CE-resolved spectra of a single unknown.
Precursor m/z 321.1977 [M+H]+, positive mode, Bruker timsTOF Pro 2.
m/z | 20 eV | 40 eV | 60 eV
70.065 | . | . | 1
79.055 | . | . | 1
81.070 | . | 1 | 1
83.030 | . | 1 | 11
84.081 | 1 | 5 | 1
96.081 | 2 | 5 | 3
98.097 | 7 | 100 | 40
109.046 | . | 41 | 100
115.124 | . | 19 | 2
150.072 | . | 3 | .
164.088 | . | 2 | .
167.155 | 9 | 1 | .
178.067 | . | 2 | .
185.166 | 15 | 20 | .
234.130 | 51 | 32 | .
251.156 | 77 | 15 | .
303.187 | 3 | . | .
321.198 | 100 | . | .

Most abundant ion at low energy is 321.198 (C18H26FN2O2+); at high energy it is 109.046 (C7H6F+).
Write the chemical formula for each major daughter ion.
251.156 C14H20FN2O+; 234.130 C14H17FNO+; 185.166 C10H21N2O+; 115.124 C6H15N2+; 109.046 C7H6F+; 98.097 C6H12N+
Which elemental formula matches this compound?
C18H25FN2O2
Structural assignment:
CC(C)C(=O)NCC1CCCN(C(=O)Cc2cccc(F)c2)C1
